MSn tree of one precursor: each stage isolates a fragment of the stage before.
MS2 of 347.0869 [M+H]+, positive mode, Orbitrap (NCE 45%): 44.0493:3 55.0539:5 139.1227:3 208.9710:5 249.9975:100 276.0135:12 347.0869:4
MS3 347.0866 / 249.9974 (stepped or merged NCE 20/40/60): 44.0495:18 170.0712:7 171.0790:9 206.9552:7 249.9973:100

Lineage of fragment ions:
C16H20BrN4+, minus C6H11N gives C10H9BrN3+
{"formula": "C16H19BrN4", "smiles": "C1CC(N2CCN(c3ncnc4ccc(Br)cc34)CC2)C1"}
